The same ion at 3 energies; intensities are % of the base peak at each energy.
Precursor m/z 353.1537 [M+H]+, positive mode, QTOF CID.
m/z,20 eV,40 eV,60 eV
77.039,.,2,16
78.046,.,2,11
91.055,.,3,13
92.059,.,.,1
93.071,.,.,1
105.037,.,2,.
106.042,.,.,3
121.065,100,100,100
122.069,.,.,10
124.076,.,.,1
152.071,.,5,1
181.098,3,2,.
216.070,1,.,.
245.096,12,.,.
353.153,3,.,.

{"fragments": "245.096 C10H17N2O3S+, 121.065 C8H9O+, 91.055 C7H7+, 78.046 C6H6+, 77.039 C6H5+", "formula": "C17H24N2O4S", "smiles": "O=S(C)CC(C)NC(=O)C1CC(=O)N(Cc2ccc(OC)cc2)C1"}
